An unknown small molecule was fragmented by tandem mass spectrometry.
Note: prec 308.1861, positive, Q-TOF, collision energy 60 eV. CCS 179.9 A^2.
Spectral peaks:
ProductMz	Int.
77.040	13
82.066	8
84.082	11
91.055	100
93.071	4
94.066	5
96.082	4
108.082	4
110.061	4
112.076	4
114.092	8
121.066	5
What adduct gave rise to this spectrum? [M+H]+. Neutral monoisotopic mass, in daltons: 307.1784. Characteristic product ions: 77.040 = phenyl. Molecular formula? C17H25NO4. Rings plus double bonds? 6. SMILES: COCC1CN(C(=O)COc2cccc(C)c2)CC(C)(C)O1.
